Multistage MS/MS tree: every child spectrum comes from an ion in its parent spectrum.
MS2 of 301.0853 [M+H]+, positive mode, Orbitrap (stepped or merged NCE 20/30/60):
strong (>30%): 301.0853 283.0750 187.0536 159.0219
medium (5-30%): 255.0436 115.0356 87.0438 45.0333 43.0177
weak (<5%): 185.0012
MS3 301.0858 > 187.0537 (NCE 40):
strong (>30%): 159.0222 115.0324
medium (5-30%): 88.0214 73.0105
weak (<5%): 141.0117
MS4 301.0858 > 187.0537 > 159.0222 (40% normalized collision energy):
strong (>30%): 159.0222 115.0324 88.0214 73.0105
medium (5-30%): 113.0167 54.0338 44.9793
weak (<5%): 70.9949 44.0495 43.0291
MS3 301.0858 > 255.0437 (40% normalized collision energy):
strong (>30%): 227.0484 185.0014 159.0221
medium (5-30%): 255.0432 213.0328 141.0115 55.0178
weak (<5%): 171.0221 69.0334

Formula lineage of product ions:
C12H17N2O5S+ -(C5H6O3)-> C7H11N2O2S+ -(C2H4)-> C5H7N2O2S+
C12H17N2O5S+ -(C2H6O)-> C10H11N2O4S+
What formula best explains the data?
C12H16N2O5S
Please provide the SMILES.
CCOC(=O)c1sc(NC(=O)CCCC(=O)O)nc1C
